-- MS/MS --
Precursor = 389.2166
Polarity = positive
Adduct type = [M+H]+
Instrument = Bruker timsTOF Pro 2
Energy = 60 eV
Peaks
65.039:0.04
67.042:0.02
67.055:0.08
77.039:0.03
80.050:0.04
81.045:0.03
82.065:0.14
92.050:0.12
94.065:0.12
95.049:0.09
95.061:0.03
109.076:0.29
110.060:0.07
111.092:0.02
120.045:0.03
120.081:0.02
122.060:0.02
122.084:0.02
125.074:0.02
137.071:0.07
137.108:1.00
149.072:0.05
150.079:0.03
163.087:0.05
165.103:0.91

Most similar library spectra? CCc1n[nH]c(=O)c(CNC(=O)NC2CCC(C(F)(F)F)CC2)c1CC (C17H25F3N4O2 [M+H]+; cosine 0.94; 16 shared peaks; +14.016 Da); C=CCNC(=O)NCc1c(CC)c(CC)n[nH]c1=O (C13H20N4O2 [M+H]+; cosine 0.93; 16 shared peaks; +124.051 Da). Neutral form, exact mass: 388.2086. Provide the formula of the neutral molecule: C18H27F3N4O2. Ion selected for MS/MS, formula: C18H28F3N4O2+. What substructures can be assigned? urea, trifluoromethyl. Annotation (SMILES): CCc1n[nH]c(=O)c(CNC(=O)NC(C2CCCCC2)C(F)(F)F)c1CC.
